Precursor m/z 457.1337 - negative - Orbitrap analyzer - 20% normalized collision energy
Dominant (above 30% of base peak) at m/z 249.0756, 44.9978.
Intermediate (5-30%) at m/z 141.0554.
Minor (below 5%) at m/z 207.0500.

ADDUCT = [M+HCOO]-
NEUTRAL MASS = 412.1369
FRAGMENTS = 249.0756 C13H13O5-; 44.9978 CHO2-
FORMULA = C19H24O10
SMILES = COc1cc(C)c2c(OC)c(C)c(=O)oc2c1OC1OC(CO)C(O)C(O)C1O
